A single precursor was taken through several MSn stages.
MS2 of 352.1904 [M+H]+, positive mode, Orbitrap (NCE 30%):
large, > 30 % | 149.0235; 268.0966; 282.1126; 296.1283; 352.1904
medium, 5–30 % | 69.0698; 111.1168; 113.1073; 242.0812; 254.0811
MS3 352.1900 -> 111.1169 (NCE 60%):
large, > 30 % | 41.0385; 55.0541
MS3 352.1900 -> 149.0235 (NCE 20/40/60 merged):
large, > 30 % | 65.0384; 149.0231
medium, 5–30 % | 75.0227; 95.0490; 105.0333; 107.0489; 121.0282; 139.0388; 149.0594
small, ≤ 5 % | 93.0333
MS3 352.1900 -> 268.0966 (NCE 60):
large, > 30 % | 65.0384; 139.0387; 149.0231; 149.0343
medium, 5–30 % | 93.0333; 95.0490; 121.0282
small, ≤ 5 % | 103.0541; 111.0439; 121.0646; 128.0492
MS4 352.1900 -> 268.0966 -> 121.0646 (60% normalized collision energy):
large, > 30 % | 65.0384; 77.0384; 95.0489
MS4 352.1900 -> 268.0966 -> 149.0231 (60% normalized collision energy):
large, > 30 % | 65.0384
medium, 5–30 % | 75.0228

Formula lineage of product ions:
C22H26NO3+ -(C14H11NO3)-> C8H15+
C22H26NO3+ -(C14H21N)-> C8H5O3+
C22H26NO3+ -(C6H12)-> C16H14NO3+ -(C8H9N)-> C8H5O3+
Q: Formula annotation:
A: C22H25NO3
Q: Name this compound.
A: Tamibarotene
Q: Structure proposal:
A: CC1(C)CCC(C)(C)c2cc(NC(=O)c3ccc(C(=O)O)cc3)ccc21
